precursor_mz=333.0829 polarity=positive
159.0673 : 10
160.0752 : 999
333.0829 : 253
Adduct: [M+H]+
Formula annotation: C15H13FN4O2S
What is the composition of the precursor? C15H14FN4O2S+
Anyone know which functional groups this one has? sulfonamide; benzene ring; pyridine; pyrazole; aryl fluoride
Annotated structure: Cc1ccc(S(=O)(=O)Nc2cccnc2-n2cccn2)cc1F
Instrument: Bruker timsTOF Pro 2
CE: 20 eV
